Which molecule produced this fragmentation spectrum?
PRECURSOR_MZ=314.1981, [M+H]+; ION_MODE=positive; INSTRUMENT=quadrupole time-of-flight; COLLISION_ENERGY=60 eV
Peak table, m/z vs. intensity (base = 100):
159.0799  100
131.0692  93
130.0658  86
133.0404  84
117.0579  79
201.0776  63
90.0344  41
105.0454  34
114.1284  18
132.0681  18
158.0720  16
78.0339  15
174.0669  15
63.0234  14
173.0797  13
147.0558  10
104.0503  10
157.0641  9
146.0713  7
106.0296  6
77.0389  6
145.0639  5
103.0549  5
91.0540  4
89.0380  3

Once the [M+H]+ adduct is accounted for, M = 314.1981 - 1.0073 = 313.1908 Da.
Exam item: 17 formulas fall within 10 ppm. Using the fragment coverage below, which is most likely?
C17H23N5O +1.8 ppm, 85%
C14H24FN5O2 -1.9 ppm, 46%
C15H28N3O2P -3.5 ppm, 45%
C12H23F4N5 +6.0 ppm, 39%
C14H27N5OS -9.0 ppm, 33%
best_formula=C17H23N5O ppm_error=+1.8 rdbe=9
How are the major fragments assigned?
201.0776 C10H9N4O+, loss of C7H15N
174.0669 C9H8N3O+, loss of C8H16N2
158.0720 C9H8N3+, loss of C8H16N2O
133.0404 C7H5N2O+, loss of C10H19N3
114.1284 C7H16N+, loss of C10H8N4O
105.0454 C6H5N2+, loss of C11H19N3O
90.0344 C6H4N+, loss of C11H20N4O
78.0339 C5H4N+, loss of C12H20N4O
63.0234 C5H3+, loss of C12H21N5O
Candidate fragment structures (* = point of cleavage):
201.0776 *C(=O)NCc1ccnc(-n2cccn2)c1
158.0720 *Cc1ccnc(-n2cccn2)c1
133.0404 *C(=O)NCc1ccnc(*)c1
114.1284 *N1CCCC(CC)C1
On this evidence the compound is 3-ethyl-N-{[2-(1H-pyrazol-1-yl)pyridin-4-yl]methyl}piperidine-1-carboxamide (C17H23N5O), SMILES CCC1CCCN(C(=O)NCc2ccnc(-n3cccn3)c2)C1.
